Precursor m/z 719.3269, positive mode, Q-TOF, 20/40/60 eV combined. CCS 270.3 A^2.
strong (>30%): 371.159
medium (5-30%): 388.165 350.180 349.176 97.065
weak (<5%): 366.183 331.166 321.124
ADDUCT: [2M+Na]+
FORMULA: C18H24N2O5
FRAGMENTS: 371.159 C18H24N2NaO5+; 97.065 C6H9O+
SMILES: COC(=O)c1ccc(C(=O)N2CC(C)(C)OC3(CCCOC3)C2)nc1
